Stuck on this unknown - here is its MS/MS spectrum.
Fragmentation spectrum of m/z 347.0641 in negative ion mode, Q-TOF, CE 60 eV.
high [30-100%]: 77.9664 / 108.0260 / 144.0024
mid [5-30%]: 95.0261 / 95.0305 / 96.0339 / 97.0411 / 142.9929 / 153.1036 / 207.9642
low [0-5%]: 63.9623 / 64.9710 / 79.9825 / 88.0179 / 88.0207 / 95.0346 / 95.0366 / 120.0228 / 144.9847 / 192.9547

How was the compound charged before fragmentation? [M-H]-
What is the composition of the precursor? C14H17ClFN2O3S-
What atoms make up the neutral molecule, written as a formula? C14H18ClFN2O3S
Substructures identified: lactam, sulfonamide, benzene ring, aryl fluoride, aryl chloride
Output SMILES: CC(C)(C)N1CC(NS(=O)(=O)c2cc(F)ccc2Cl)CC1=O
